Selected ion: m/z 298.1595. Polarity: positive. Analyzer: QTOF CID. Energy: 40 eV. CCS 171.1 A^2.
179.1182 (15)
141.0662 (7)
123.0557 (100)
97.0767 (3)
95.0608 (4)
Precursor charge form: [M+H]+. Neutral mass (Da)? 297.1511. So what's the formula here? C14H23N3O2S. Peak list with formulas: 179.1182 C10H15N2O+; 123.0557 C6H7N2O+; 95.0608 C5H7N2+. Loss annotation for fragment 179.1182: C4H9NOS. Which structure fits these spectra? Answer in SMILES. CCc1c(C(=O)N2CC[S+]([O-])CC2)cnn1CC(C)C. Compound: 4-[5-ethyl-1-(2-methylpropyl)-1H-pyrazole-4-carbonyl]-1lambda4-thiomorpholin-1-one.
